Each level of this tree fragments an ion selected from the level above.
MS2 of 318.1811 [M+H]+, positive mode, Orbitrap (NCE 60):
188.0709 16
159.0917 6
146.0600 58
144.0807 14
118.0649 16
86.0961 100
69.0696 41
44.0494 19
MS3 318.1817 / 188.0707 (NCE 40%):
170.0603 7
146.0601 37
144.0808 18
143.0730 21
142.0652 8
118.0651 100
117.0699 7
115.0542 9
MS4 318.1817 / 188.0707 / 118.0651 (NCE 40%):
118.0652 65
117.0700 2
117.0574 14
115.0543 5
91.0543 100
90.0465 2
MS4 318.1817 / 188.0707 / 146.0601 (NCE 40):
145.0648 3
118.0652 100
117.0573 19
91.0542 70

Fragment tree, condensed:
C17H24N3O3+, minus C6H14N2O gives C11H10NO2+, minus C3H2O2 gives C8H8N+
C17H24N3O3+, minus C6H14N2O gives C11H10NO2+, minus C2H2O gives C9H8NO+
1. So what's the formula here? C17H23N3O3
2. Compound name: isoleucyltryptophan
3. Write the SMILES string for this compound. CCC(C)C(N)C(=O)NC(Cc1c[nH]c2ccccc12)C(=O)O
